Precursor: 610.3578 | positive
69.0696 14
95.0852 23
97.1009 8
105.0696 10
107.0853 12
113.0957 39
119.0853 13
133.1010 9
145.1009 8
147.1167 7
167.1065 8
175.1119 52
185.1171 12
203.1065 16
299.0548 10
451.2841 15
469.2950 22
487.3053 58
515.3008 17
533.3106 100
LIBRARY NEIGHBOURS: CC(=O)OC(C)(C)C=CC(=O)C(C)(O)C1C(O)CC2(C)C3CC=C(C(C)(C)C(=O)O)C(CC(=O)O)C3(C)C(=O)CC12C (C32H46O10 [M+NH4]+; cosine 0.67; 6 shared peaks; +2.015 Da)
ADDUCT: [M+NH4]+
NEUTRAL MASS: 592.3247
FORMULA: C32H48O10
RDBE: 9
NP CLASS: Terpenoids / Triterpenoids
SMILES: CC(=O)OC(C)(C)CCC(=O)C(C)(O)C1C(O)CC2(C)C3CC=C(C(C)(C)C(=O)O)C(CC(=O)O)C3(C)C(=O)CC12C
REPORTED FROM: Trichosanthes cucumeroides
INSTRUMENT: Orbitrap ID-X
COLLISION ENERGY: stepped or merged NCE 15/20/60
